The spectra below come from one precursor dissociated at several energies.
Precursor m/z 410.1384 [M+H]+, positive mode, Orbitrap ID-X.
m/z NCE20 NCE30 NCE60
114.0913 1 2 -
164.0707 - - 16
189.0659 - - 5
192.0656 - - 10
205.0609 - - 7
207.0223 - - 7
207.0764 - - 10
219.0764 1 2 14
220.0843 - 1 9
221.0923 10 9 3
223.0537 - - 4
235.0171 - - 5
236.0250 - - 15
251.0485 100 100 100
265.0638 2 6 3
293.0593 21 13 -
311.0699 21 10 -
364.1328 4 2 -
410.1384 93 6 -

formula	C18H23N3O6S
smiles	[nH]1c(CSCC(=O)NC(C(=O)O)C(C)C)nc(=O)c2cc(OC)c(OC)cc12
